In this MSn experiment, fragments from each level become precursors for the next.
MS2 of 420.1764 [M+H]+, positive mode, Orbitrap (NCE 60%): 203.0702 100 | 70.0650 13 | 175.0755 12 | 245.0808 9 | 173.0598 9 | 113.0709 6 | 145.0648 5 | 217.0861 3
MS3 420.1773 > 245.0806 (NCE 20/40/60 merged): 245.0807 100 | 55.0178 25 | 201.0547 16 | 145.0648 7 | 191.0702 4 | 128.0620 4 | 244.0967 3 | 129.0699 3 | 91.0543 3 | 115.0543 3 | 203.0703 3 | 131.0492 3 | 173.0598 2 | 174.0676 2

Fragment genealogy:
C20H26N3O7+ -(C6H13N3O3)-> C14H13O4+
Molecular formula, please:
C20H25N3O7
Q: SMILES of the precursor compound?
C(CCC(NC(=O)CCc1cc2c(C)cc(=O)oc2cc1OC)C(=O)O)NC(N)=O
Which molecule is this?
EiM08-08815
